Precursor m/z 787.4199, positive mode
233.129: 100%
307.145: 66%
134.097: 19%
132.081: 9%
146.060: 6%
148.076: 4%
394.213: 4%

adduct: [2M+H]+
neutral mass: 393.2052
formula: C23H27N3O3
precursor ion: C46H55N6O6+
rdbe: 12
smiles: Cc1ccc(C(=O)N2CCOCC2)cc1NCC(=O)N1CCCc2ccccc21
instrument: Bruker timsTOF Pro 2
collision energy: 60 eV
ccs: 277.4
